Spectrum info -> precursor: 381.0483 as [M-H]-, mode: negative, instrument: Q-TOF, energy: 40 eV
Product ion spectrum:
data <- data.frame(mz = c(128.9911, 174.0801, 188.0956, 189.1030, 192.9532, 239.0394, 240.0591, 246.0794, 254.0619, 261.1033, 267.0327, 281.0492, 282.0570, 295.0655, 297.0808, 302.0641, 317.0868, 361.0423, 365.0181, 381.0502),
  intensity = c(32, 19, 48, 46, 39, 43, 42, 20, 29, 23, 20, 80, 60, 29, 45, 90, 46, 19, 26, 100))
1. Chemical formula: C17H16ClFN2O3S
2. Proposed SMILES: CC1CC(=O)N(C)c2ccc(NS(=O)(=O)c3cccc(Cl)c3F)cc21
